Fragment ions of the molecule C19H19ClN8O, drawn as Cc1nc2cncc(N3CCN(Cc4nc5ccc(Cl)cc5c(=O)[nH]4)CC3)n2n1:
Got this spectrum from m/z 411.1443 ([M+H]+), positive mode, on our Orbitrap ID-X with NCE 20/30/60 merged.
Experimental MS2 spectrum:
(56.050,5) (C3H6N+)
(70.065,9) (C4H8N+)
(82.065,6) (C5H8N+)
(97.076,4) (C5H9N2+)
(121.076,3)
(123.067,14)
(134.071,2)
(135.067,3) (C6H7N4+)
(135.079,2)
(148.087,5)
(176.093,9) (C8H10N5+)
(188.093,3) (C9H10N5+)
(202.109,7) (C10H12N5+)
(216.112,2) (C12H14N3O+)
(231.136,100) (C11H15N6+)
(411.145,17) (C19H20ClN8O+)
